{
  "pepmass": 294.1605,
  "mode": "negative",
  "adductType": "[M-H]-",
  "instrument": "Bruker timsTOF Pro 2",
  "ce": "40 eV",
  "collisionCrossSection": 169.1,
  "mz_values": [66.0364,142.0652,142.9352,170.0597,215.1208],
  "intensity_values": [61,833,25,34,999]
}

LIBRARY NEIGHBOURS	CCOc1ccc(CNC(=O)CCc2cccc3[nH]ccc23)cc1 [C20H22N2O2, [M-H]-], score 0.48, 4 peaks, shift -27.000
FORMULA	C18H21N3O
SMILES	c1ccc2c(CC3COCCN3Cc3cc[nH]c3)c[nH]c2c1
